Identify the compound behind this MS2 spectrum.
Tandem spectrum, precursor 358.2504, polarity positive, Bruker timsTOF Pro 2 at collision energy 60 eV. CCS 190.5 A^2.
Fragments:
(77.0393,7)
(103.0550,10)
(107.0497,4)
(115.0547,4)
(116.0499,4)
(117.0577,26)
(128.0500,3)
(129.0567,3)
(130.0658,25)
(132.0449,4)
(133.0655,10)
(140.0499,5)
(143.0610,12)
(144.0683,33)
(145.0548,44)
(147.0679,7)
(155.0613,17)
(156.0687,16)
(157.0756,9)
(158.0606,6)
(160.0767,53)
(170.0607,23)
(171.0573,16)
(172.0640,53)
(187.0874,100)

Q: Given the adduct [M+H]+, what is the neutral mass? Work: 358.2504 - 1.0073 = 357.2431 Da.
My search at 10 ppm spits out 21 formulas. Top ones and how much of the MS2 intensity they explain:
C12H33FN7O2P +3.9 ppm, 52%
C21H31N3O2 +4.2 ppm, 85%
C16H32ClN7 +6.6 ppm, 52%
The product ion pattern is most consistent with C21H31N3O2 (mass error +4.2 ppm, RDBE 8).
What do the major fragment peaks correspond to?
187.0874 C11H11N2O+, loss of C10H21NO
172.0640 C10H8N2O+, loss of C11H24NO
171.0573 C10H7N2O+, loss of C11H25NO
170.0607 C11H8NO+, loss of C10H24N2O
156.0687 C10H8N2+, loss of C11H24NO2
155.0613 C10H7N2+, loss of C11H25NO2
144.0683 C9H8N2+, loss of C12H24NO2
143.0610 C9H7N2+, loss of C12H25NO2
117.0577 C8H7N+, loss of C13H25N2O2
Each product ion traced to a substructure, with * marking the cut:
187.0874 *Cc1cn(*)nc1-c1cccc(OC)c1
172.0640 *c1cn(*)nc1-c1cccc(OC)c1
171.0573 *c1cn(*)nc1-c1cccc(OC)c1
We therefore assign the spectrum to COc1cccc(-c2nn(C(C)(C)C)cc2CN2CC(C)C(CO)C2)c1, a compound of formula C21H31N3O2.
